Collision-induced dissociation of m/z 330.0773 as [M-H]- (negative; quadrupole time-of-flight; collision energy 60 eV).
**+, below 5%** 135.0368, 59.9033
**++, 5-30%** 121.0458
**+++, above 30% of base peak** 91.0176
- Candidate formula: C17H14FNO5
- Translate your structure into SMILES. Fc1ccc(C(CC(=O)O)NC(=O)c2cccc3c2OCO3)cc1
- Identify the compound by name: 3-[(1,3-dioxaindan-4-yl)formamido]-3-(4-fluorophenyl)propanoic acid
